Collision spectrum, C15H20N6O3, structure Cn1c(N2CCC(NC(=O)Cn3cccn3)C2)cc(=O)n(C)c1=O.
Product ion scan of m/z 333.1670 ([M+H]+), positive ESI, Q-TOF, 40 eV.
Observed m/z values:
<msms>
<Peak m_z="81.046" ab="15" ann="C4H5N2+"/>
<Peak m_z="82.030" ab="15" ann="C4H4NO+"/>
<Peak m_z="84.045" ab="6" ann="C4H6NO+"/>
<Peak m_z="94.066" ab="9" ann="C6H8N+"/>
<Peak m_z="95.063" ab="4"/>
<Peak m_z="108.057" ab="6" ann="C5H6N3+"/>
<Peak m_z="111.056" ab="4" ann="C5H7N2O+"/>
<Peak m_z="122.061" ab="4"/>
<Peak m_z="123.093" ab="7"/>
<Peak m_z="141.067" ab="7" ann="C6H9N2O2+"/>
<Peak m_z="150.067" ab="4" ann="C7H8N3O+"/>
<Peak m_z="151.088" ab="58" ann="C8H11N2O+"/>
<Peak m_z="168.078" ab="16" ann="C7H10N3O2+"/>
<Peak m_z="178.098" ab="13" ann="C9H12N3O+"/>
<Peak m_z="180.078" ab="6" ann="C8H10N3O2+"/>
<Peak m_z="193.109" ab="3" ann="C9H13N4O+"/>
<Peak m_z="195.125" ab="42" ann="C9H15N4O+"/>
<Peak m_z="208.109" ab="100" ann="C10H14N3O2+"/>
<Peak m_z="221.103" ab="10" ann="C10H13N4O2+"/>
<Peak m_z="333.168" ab="5" ann="C15H21N6O3+"/>
</msms>
CCS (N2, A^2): 171.0
